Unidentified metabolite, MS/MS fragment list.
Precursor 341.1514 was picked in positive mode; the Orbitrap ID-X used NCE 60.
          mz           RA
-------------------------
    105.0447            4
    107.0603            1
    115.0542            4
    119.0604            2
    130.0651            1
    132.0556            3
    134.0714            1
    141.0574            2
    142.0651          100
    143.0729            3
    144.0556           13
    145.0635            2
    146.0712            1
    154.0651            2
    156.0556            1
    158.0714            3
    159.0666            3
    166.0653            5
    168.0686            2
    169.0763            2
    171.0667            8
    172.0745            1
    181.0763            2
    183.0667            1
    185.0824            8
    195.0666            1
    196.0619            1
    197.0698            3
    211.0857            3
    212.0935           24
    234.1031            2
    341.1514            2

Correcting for [M+H]+, the parent compound comes out at 341.1514 - 1.0073 = 340.1441 Da.
With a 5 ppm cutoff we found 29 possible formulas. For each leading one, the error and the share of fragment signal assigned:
C20H16N6 +1.4 ppm, 100%
C17H17FN6O -2.0 ppm, 100%
C16H21FN2O5 +2.0 ppm, 79%
C12H20N8O2S +3.3 ppm, 80%
C19H21ClN4 -4.0 ppm, 85%
Tied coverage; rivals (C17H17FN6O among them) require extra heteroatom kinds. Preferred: C20H16N6, +1.4 ppm, RDBE 16.
So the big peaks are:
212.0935 C11H10N5+, loss of C9H7N
211.0857 C11H9N5+, loss of C9H8N
197.0698 C10H7N5+, loss of C10H10N
143.0729 C10H9N+, loss of C10H8N5
142.0651 C10H8N+, loss of C10H9N5
Fragment-to-structure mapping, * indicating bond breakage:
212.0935 *Cc1cnc2ccc(-c3cnn(C)c3)nn12
211.0857 *Cc1cnc2ccc(-c3cnn(C)c3)nn12
197.0698 *c1cnc2ccc(-c3cnn(C)c3)nn12
143.0729 *Cc1ccc2ncccc2c1
Hit: NVP-BVU972, C20H16N6, Cn1cc(-c2ccc3ncc(Cc4ccc5ncccc5c4)n3n2)cn1
